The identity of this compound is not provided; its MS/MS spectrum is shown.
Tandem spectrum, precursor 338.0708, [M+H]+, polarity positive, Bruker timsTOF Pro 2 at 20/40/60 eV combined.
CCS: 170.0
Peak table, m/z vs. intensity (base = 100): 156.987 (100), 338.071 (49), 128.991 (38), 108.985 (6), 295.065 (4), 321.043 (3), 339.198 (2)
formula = C15H13ClFN3O3
smiles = O=C(c1cc(F)ccc1Cl)N1CCC(c2cc(=O)[nH]c(=O)[nH]2)C1
